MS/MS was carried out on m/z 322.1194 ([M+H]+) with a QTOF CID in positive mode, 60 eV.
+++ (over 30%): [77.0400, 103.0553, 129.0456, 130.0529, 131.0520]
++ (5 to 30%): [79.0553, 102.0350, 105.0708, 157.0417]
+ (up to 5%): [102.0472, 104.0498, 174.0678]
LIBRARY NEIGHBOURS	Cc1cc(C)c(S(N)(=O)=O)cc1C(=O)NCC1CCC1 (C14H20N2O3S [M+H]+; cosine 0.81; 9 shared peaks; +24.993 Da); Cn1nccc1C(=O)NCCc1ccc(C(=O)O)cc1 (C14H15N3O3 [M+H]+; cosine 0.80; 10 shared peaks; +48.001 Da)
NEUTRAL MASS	321.1113
CANDIDATE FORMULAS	C11H21ClN5O2P (0.0 ppm), C18H15N3O3 (+2.4 ppm), C10H20ClN7OS (-5.4 ppm), C7H21ClFN7O2S (-9.0 ppm); 52 CHNOPSFCl formulas within 10 ppm
FORMULA	C18H15N3O3
FRAGMENTS	157.0417 C9H5N2O+, 131.0520 C9H7O+, 130.0529 C8H6N2+, 129.0456 C8H5N2+, 105.0708 C8H9+, 103.0553 C8H7+, 79.0553 C6H7+, 77.0400 C6H5+
DIAGNOSTIC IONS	77.0400 = phenyl
SMILES	O=C(O)c1ccc(CCNC(=O)c2ccc3nccnc3c2)cc1
